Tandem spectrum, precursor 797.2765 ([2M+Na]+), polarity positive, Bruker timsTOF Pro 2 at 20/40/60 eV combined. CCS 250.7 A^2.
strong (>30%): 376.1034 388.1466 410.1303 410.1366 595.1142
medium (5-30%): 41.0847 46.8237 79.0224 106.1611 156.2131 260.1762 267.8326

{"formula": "C17H23F2N3O3S", "smiles": "O=C(NCCc1cc(F)ccc1F)N1CCCC(N2CCCS2(=O)=O)C1", "name": "N-[2-(2,5-difluorophenyl)ethyl]-3-(1,1-dioxo-1lambda6,2-thiazolidin-2-yl)piperidine-1-carboxamide"}
